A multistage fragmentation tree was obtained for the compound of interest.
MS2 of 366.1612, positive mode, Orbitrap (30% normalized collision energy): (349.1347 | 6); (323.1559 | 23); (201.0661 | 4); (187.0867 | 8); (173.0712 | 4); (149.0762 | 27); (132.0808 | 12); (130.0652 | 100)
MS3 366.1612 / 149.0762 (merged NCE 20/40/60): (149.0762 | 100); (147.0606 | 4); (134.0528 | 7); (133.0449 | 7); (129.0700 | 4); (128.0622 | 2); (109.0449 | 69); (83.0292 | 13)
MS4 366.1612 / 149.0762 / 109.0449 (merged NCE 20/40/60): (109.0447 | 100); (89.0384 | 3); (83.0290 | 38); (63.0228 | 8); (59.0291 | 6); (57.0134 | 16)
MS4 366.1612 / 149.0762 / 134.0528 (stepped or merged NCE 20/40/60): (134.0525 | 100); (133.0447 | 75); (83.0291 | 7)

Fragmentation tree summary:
C21H21FN3O2+, minus C11H11N3O2 gives C10H10F+, minus C3H4 gives C7H6F+
C21H21FN3O2+, minus C11H11N3O2 gives C10H10F+, minus CH3 gives C9H7F+
1. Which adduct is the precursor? [M+H]+
2. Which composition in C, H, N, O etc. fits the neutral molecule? C21H20FN3O2
3. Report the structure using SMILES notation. NC(=O)c1cn(CC(=O)N2CCCC2c2ccc(F)cc2)c2ccccc12
